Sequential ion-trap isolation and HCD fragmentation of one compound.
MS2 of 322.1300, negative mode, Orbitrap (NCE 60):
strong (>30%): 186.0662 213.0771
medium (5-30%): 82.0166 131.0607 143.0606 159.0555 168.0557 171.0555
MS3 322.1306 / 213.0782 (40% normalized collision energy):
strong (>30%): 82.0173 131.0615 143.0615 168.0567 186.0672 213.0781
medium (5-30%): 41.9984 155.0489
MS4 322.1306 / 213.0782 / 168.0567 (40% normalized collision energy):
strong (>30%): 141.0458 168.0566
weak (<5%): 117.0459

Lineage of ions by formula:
C17H16N5O2-, minus C6H7NO gives C11H9N4O-, minus CH3NO gives C10H6N3-
ADDUCT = [M-H]-
FORMULA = C17H17N5O2
SMILES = Cc1noc(C)c1CN1CC(O)=C(c2nc3ccccc3[nH]2)C1=N
